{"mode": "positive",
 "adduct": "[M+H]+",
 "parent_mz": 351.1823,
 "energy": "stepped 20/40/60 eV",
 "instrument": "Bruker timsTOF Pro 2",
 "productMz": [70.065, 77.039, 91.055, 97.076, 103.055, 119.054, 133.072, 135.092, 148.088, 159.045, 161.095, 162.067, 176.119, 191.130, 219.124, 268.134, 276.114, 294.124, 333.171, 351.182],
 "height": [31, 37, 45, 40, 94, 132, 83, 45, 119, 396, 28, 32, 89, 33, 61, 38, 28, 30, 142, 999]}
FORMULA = C20H22N4O2
SMILES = Cc1c(C(=O)Nc2ccc(N3CCN(C)CC3)cn2)oc2ccccc12
NAME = 3-methyl-N-[5-(4-methylpiperazin-1-yl)pyridin-2-yl]-1-benzofuran-2-carboxamide
